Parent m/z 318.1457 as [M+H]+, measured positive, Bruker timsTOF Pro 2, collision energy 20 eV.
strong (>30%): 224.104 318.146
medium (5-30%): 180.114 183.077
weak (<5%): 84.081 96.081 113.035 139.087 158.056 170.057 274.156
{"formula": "C16H19N3O4", "name": "5-methyl-3-{2-oxo-2-[(2S)-2-(phenoxymethyl)pyrrolidin-1-yl]ethyl}-2,3-dihydro-1,3,4-oxadiazol-2-one", "smiles": "Cc1nn(CC(=O)N2CCCC2COc2ccccc2)c(=O)o1"}
